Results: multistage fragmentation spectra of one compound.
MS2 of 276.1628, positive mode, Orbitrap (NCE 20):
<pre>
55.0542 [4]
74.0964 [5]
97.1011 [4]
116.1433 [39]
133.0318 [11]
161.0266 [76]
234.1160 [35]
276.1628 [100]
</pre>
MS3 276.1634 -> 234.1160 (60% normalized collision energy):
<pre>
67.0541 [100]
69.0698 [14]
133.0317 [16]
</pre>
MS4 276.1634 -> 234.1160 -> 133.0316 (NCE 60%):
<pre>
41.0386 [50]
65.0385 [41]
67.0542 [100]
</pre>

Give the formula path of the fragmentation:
C13H26NO3S+ -(C3H6)-> C10H20NO3S+ -(C5H11NO)-> C5H9O2S+
1. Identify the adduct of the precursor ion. [M+H]+
2. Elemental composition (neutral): C13H25NO3S
3. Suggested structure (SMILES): CC(C)CN(C(=O)C1CCS(=O)(=O)CC1)C(C)C
4. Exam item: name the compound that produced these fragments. N-(2-methylpropyl)-1,1-dioxo-N-(propan-2-yl)-1lambda6-thiane-4-carboxamide
